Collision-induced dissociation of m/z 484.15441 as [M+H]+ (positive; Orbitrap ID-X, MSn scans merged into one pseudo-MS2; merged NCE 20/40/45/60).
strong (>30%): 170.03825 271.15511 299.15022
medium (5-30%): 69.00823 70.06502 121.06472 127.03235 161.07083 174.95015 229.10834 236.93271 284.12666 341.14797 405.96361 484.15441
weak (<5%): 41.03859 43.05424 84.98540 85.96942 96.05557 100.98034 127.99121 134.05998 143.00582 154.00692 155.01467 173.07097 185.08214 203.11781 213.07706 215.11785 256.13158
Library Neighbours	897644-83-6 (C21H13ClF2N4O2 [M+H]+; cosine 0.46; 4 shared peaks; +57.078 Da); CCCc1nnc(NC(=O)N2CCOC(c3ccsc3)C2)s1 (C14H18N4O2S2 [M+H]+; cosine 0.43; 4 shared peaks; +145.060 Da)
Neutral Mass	483.1473
Formula	C24H23ClFN5O3
Groups	methoxy, aniline nitrogen, benzene ring, imidazole, pyrimidine, aryl fluoride, aryl chloride
Smiles	COc1cccc(N2CC(C)Cn3c2nc2c3c(=O)n(Cc3c(F)cccc3Cl)c(=O)n2C)c1
